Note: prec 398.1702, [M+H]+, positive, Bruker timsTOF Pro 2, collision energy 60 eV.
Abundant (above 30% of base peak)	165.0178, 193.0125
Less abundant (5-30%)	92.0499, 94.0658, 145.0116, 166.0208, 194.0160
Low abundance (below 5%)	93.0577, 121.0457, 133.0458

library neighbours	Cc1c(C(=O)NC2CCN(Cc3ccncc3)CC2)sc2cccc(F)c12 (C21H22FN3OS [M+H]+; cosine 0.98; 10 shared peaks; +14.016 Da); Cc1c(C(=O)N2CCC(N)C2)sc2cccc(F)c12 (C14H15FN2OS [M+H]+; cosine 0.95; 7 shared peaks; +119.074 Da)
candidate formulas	C22H24FN3OS (+1.3 ppm), C13H24F5N3O5 (-1.7 ppm), C12H22F3N9OS (+2.3 ppm), C16H29ClFN3O3S (+6.8 ppm); 107 CHNOPSFCl formulas within 10 ppm
formula	C22H24FN3OS
precursor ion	C22H25FN3OS+
fragments	193.0125 C10H6FOS+, 165.0178 C9H6FS+, 92.0499 C6H6N+
rdbe	12
smiles	Cc1c(C(=O)N2CCC(CN(C)Cc3cccnc3)C2)sc2cccc(F)c12
name	{[1-(4-fluoro-3-methyl-1-benzothiophene-2-carbonyl)pyrrolidin-3-yl]methyl}(methyl)[(pyridin-3-yl)methyl]amine
